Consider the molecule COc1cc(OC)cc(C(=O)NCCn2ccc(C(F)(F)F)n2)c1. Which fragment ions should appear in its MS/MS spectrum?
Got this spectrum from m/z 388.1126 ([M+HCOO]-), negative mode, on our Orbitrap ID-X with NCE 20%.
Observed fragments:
**INTENSE, 30-100%** 342.1070 [C15H15F3N3O3-]	135.0170 [C4H2F3N2-]
**MODERATE, 5-30%** 44.9976
